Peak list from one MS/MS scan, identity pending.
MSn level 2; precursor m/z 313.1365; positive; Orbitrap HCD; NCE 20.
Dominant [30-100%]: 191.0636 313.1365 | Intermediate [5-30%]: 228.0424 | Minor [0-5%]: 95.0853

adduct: [M+H]+
formula: C18H20N2OS
smiles: C1(C(=O)Nc2nc(-c3ccccc3)c(C)s2)CC2CCC1C2
